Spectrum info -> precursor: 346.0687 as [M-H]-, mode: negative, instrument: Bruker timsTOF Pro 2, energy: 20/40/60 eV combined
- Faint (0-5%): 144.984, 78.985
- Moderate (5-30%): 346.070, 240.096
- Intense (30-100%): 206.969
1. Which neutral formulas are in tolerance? C15H19ClFNO3S (+0.4 ppm), C13H18NO8P (-3.0 ppm), C11H18ClF3N3O2P (-5.0 ppm), C10H17ClF3N5OS (-10.0 ppm); 99 CHNOPSFCl formulas within 10 ppm
2. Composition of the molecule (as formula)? C15H19ClFNO3S
3. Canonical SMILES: C1CCCCC(NC(=O)CS(=O)(=O)c2ccc(F)c(Cl)c2)C1
